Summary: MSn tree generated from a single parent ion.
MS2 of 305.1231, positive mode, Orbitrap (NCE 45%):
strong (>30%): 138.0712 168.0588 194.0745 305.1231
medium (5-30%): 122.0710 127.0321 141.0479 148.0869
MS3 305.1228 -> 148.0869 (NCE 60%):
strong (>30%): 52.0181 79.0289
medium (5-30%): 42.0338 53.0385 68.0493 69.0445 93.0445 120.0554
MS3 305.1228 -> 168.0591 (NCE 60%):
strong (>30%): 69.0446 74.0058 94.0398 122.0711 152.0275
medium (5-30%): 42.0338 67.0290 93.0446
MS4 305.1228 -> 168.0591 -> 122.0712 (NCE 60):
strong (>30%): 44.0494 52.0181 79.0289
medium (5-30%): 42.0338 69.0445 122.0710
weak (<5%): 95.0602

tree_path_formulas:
C15H18FN4S+ -(C7H8FNS)-> C8H10N3+
C15H18FN4S+ -(C8H8FN)-> C7H10N3S+ -(CH2S)-> C6H8N3+
Give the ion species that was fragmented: [M+H]+. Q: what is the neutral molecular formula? C15H17FN4S. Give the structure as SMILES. CSc1nccc(N2CCN(c3ccccc3F)CC2)n1. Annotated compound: 4-[4-(2-fluorophenyl)piperazin-1-yl]-2-(methylsulfanyl)pyrimidine.
